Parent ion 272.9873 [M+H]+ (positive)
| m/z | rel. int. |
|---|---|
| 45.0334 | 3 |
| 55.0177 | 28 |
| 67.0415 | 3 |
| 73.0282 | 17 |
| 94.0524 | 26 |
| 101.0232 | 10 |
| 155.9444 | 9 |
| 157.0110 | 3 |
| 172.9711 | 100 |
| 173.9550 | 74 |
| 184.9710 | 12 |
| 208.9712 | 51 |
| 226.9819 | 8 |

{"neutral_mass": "271.9797", "formula": "C9H9BrN2O3", "rdbe": "6", "smiles": "O=C(O)CCC(=O)Nc1ccc(Br)cn1", "name": "Bikinin", "instrument": "Orbitrap ID-X", "collision_energy": "NCE 60%"}
